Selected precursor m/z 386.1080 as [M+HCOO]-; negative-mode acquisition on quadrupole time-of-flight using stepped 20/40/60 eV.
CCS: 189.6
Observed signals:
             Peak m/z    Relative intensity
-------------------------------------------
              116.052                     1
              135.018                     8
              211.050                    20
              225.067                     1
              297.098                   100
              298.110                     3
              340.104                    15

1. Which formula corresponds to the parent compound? C14H14F3N5O2
2. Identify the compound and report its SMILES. NC(=O)NCC(=O)NCc1ccc(-n2ccc(C(F)(F)F)n2)cc1
3. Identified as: 2-(carbamoylamino)-N-({4-[3-(trifluoromethyl)-1H-pyrazol-1-yl]phenyl}methyl)acetamide
